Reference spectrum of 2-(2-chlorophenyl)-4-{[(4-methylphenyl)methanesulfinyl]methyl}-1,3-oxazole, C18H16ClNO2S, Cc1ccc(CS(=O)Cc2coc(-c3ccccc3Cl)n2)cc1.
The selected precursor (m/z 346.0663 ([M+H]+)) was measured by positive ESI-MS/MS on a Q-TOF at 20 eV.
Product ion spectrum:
strong (>30%): 105.0707 [C8H9+]
medium (5-30%): 137.0428 [C8H9S+] 192.0218 [C10H7ClNO+] 193.0287 346.0661 [C18H17ClNO2S+]
